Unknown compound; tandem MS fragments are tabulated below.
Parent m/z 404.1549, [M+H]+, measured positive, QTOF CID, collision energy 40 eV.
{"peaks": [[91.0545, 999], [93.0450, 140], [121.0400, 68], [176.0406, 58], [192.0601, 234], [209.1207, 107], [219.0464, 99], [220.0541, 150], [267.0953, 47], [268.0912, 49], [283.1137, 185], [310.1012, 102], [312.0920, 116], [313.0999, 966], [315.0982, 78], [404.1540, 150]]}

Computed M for [M+H]+: 404.1549 - 1.0073 = 403.1476
Of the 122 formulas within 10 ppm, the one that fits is C22H21N5OS (+2.3 ppm, RDBE 15).
Breaking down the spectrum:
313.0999 C15H15N5OS+, loss of C7H7
220.0541 C10H10N3OS+, loss of C12H12N2
192.0601 C9H10N3S+, loss of C13H12N2O
93.0450 C5H5N2+, loss of C17H17N3OS
91.0545 C7H7+, loss of C15H15N5OS; benzyl/tropylium
Observed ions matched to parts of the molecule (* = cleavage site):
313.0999 *n1c(C)cc(-c2csc(NC(=O)c3cnc(C)cn3)n2)c1C
220.0541 *C(=O)Nc1nc(-c2cc(C)n(*)c2C)cs1
192.0601 *Nc1nc(-c2cc(C)n(*)c2C)cs1
93.0450 *c1cnc(C)cn1
What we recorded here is N-[4-(1-benzyl-2,5-dimethyl-1H-pyrrol-3-yl)-1,3-thiazol-2-yl]-5-methylpyrazine-2-carboxamide, with formula C22H21N5OS and SMILES Cc1c(-c2csc(NC(=O)c3cnc(C)cn3)n2)cc(C)n1Cc1ccccc1.
